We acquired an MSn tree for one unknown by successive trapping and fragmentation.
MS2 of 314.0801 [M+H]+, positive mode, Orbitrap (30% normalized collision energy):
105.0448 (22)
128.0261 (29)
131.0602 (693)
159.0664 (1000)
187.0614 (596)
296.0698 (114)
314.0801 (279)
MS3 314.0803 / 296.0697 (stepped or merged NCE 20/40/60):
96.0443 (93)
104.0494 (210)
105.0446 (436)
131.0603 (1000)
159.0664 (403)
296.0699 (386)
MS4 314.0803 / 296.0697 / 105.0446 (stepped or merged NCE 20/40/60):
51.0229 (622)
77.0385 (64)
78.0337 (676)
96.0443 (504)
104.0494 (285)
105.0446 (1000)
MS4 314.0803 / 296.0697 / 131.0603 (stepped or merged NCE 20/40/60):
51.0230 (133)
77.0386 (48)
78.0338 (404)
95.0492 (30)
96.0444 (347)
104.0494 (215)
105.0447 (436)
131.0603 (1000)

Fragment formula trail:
C15H13ClN5O+, minus H2O gives C15H11ClN5+
Q: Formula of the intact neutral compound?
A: C15H12ClN5O
Q: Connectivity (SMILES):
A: O=C(Cc1nc(-c2ccccn2)n[nH]1)Nc1ccc(Cl)cc1
